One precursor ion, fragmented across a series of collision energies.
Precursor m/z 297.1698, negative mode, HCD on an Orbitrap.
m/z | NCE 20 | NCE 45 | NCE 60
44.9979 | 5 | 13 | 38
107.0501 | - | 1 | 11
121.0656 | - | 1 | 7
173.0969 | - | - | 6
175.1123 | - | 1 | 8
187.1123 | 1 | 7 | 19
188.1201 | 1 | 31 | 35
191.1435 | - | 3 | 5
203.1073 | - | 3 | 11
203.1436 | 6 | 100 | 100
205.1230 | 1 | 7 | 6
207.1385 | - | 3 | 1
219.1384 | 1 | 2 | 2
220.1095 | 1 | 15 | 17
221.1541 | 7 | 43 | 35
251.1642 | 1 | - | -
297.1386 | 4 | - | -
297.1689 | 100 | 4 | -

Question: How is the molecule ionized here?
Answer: [M+HCOO]-
Question: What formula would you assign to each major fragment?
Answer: 221.1541 C14H21O2-; 220.1095 C13H16O3-; 203.1436 C14H19O-; 203.1073 C13H15O2-; 188.1201 C13H16O-; 187.1123 C13H15O-; 107.0501 C7H7O-
Question: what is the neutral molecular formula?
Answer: C15H24O3
Question: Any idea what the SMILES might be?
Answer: C1C(O)CC2(C)C(CO)C(C)=CC(=O)C2C1(C)C
Question: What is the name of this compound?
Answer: 2alpha,11-dihydroxy-6-oxodrim-7-ene
